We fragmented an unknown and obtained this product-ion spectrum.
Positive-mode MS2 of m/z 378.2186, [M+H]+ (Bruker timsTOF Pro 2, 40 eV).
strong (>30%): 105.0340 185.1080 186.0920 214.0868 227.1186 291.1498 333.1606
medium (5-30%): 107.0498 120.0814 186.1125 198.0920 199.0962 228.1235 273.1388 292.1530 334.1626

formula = C23H27N3O2
smiles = Cc1cc(CN(C)C)cc(NC(=O)CCCc2ncc(-c3ccccc3)o2)c1
